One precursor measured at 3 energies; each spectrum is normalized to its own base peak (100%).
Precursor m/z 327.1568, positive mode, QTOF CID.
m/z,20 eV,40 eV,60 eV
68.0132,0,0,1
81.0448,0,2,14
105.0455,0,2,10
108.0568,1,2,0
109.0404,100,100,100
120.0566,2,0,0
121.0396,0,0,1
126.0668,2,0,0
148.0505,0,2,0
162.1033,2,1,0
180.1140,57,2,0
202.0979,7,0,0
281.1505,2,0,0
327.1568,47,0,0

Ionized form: [M+H]+. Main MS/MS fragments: 180.1140 C9H14N3O+; 109.0404 C5H5N2O+; 105.0455 C6H5N2+; 81.0448 C4H5N2+. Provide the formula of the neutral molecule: C16H18N6O2. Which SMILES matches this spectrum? CC(C)C(NC(=O)c1cn(C)cn1)c1nc(-c2cccnc2)no1.
